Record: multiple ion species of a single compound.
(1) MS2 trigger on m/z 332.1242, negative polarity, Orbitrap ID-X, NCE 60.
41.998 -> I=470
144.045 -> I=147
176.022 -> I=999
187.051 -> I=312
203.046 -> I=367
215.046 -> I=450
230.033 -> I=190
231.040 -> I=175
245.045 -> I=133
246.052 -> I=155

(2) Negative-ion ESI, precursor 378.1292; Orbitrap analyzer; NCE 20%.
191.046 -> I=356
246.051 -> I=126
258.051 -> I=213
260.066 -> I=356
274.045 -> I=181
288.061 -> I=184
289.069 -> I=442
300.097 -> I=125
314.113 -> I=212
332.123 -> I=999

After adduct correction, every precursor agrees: 333.1315 from 332.1242 as [M-H]-; 333.1310 from 378.1292 as [M+HCOO]-.
Q: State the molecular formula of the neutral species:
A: C16H19N3O5
Q: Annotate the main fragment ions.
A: from the [M-H]- precursor, 215.046 C11H7N2O3-, 203.046 C10H7N2O3-, 187.051 C10H7N2O2-, 176.022 C8H4N2O3-, 41.998 CNO-
Q: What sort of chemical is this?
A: Pyrimidines and pyrimidine derivatives
Q: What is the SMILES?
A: CC(C)C1(O)NC(=O)C(C)n2c1nc1c(c2=O)C=C(OC)C=CO1
